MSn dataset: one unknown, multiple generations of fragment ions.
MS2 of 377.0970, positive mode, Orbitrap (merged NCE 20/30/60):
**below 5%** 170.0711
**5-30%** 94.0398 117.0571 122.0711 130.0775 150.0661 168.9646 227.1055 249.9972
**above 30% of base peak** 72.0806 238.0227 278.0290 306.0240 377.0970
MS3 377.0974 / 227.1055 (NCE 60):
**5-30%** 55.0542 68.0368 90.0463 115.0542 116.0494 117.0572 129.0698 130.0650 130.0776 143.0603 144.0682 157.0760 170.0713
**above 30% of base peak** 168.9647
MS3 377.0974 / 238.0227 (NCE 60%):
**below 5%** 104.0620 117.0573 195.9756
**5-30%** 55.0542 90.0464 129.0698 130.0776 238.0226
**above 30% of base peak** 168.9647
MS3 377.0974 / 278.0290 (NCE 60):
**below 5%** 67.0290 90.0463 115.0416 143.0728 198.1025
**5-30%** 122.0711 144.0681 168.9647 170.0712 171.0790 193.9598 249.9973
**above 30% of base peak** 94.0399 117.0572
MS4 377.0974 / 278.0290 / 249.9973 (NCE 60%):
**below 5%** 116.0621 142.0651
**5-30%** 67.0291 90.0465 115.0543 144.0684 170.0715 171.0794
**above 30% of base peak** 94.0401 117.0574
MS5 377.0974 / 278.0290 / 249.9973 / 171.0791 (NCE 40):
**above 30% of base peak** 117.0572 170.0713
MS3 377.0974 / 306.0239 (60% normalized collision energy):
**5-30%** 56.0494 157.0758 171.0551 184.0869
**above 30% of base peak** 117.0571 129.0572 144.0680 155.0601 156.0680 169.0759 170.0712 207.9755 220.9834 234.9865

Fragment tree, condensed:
C17H22BrN4O+, minus C4H9BrN gives C13H13N3O+
C17H22BrN4O+, minus C6H9N3O gives C11H13BrN+
C17H22BrN4O+, minus C5H9NO gives C12H13BrN3+, minus C2H4 gives C10H9BrN3+
C17H22BrN4O+, minus C4H9N gives C13H13BrN3O+
adduct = [M+H]+
formula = C17H21BrN4O
smiles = c1cc(C(C(=O)Nc2cnn(CC)c2)N2CCCC2)ccc1Br
